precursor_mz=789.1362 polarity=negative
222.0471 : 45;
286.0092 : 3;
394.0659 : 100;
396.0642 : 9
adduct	[2M-H]-
formula	C15H17N5O4S2
smiles	C(C)(C#N)CNS(=O)(=O)c1ccc(S(=O)(=O)N2CCn3nccc32)cc1
instrument	Bruker timsTOF Pro 2
collision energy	stepped 20/40/60 eV
ccs	256.5
